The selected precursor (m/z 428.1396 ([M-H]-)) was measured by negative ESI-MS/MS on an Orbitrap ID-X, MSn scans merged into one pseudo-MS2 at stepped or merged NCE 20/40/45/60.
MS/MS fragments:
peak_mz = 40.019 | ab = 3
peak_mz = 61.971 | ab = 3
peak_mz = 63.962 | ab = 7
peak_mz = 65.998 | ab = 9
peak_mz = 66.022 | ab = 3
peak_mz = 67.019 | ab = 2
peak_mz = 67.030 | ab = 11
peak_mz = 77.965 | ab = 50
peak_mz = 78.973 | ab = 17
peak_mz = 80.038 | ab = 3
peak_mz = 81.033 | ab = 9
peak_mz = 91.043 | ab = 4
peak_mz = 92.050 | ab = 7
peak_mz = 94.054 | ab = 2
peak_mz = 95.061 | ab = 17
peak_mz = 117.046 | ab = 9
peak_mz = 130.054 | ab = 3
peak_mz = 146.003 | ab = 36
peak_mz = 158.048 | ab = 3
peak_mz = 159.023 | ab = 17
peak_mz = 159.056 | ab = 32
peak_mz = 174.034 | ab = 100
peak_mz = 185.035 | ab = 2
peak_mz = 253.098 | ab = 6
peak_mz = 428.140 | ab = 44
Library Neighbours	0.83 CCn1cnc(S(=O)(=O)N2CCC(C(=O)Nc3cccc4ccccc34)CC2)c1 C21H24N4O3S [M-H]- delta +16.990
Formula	C20H23N5O4S
Precursor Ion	C20H22N5O4S-
Groups	amide; sulfonamide; benzene ring; piperidine; imidazole
Smiles	CCn1cnc(S(=O)(=O)N2CCC(C(=O)Nc3cccc(-c4ccno4)c3)CC2)c1
Name	1-[(1-ETHYL-1H-IMIDAZOL-4-YL)SULFONYL]-N-[3-(1,2-OXAZOL-5-YL)PHENYL]PIPERIDINE-4-CARBOXAMIDE
